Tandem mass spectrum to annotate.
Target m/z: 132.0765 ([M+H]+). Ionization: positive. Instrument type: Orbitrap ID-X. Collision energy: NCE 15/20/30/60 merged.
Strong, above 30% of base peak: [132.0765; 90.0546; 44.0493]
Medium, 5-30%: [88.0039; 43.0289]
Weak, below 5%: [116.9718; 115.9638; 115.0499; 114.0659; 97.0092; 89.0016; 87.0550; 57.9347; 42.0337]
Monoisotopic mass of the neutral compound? 131.0695. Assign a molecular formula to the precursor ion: C4H10N3O2+. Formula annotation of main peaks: 90.0546 C3H8NO2+; 87.0550 C3H7N2O+; 44.0493 C2H6N+; 43.0289 CH3N2+. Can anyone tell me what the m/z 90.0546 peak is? C3H8NO2+. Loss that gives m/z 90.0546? CH2N2. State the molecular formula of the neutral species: C4H9N3O2. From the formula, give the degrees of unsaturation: 2. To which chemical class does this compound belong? Amino acids, peptides, and analogues. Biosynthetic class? Amino acids and Peptides; Small peptides; Aminoacids. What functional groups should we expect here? carboxylic acid, guanidine. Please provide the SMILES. CN(CC(=O)O)C(=N)N. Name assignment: creatine.
